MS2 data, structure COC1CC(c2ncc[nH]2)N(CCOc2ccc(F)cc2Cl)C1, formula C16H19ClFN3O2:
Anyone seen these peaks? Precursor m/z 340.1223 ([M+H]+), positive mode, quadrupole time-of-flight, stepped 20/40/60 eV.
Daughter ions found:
80.050	2
94.066	14
96.081	8
240.059	28
272.086	100
340.123	13
